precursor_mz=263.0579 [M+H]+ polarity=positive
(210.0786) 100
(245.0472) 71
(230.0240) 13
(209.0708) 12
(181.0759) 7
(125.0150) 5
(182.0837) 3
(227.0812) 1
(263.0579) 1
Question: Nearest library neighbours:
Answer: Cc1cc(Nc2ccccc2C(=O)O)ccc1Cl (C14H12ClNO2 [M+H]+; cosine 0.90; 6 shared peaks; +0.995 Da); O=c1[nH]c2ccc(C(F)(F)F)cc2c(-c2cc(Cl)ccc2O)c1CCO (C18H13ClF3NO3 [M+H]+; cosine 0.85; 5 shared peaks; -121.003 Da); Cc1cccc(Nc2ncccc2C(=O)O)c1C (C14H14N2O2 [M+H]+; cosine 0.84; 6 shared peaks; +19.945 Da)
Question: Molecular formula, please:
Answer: C13H11ClN2O2
Question: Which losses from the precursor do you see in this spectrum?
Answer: H2O (water) to 245.0472
Question: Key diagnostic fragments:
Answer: 125.0150 = chlorobenzyl
Question: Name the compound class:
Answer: Pyridines and derivatives / Pyridinecarboxylic acids and derivatives
Question: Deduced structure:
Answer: Cc1c(Cl)cccc1Nc1ncccc1C(=O)O
Question: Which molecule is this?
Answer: Clonixin
Question: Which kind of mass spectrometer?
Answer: Orbitrap ID-X
Question: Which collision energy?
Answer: 45% (normalized)
